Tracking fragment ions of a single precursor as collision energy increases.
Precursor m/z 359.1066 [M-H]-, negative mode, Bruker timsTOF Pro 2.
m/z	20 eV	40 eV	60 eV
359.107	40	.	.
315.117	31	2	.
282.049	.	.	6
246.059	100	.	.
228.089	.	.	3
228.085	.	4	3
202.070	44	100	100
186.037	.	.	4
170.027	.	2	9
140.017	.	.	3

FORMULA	C18H20N2O4S
SMILES	OC(=O)C1COCCN1C(=O)c1csc(-c2ccc(C(C)C)cc2)n1
